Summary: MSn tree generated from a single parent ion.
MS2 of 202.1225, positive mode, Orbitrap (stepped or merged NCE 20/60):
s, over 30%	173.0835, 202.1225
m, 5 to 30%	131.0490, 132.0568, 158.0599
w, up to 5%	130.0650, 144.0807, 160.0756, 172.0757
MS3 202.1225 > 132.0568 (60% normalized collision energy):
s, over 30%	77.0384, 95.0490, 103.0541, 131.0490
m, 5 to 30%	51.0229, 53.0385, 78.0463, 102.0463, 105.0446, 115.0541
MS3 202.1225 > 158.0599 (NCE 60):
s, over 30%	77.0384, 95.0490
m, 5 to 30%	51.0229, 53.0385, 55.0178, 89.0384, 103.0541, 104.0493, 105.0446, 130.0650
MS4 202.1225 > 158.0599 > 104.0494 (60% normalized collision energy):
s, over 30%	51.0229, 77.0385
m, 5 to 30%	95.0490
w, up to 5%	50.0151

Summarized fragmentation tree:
C13H16NO+ -(C3H8)-> C10H8NO+ -(C3H2O)-> C7H6N+
Adduct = [M+H]+
Formula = C13H15NO
Name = Leptomerine
Smiles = CCCc1cc(=O)c2ccccc2n1C
